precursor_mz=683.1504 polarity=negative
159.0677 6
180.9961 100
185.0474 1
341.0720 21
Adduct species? [2M-H]-. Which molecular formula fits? C16H14N4O3S. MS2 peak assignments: 159.0677 C8H7N4-. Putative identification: 2-methanesulfonyl-N-[3-(4H-1,2,4-triazol-3-yl)phenyl]benzamide. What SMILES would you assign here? CS(=O)(=O)c1ccccc1C(=O)Nc1cccc(-c2nnc[nH]2)c1. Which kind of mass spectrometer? Bruker timsTOF Pro 2. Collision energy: 40 eV. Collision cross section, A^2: 250.2.
